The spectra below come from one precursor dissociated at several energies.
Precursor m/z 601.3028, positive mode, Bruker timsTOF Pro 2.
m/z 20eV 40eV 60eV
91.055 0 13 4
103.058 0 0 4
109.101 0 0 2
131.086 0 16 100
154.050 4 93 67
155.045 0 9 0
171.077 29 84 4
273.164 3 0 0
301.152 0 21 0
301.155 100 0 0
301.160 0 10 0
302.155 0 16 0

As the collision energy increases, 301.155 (C17H21N2O3+) gives way to 131.086 (C10H11+) as the dominant ion.
Q: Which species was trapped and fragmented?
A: [2M+H]+
Q: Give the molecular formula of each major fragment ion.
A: 301.155 C17H21N2O3+; 171.077 C7H11N2O3+; 154.050 C7H8NO3+; 131.086 C10H11+; 91.055 C7H7+
Q: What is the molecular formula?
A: C17H20N2O3
Q: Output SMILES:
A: C(CC(=O)NC1(c2ccccc2)CCC1)N1C(=O)CCC1=O
